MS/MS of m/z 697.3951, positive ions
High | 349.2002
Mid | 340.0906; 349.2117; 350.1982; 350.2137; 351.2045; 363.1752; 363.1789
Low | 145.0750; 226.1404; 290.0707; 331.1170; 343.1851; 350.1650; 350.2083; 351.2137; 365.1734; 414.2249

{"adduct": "[2M+H]+", "formula": "C21H24N4O", "fragments": "349.2002 C21H25N4O+; 145.0750 C9H9N2+", "smiles": "C1(=O)Nc2ccc(C(C)NCc3c(C)nc4ccccn34)cc2C1(C)C", "instrument": "Bruker timsTOF Pro 2", "collision_energy": "stepped 20/40/60 eV"}
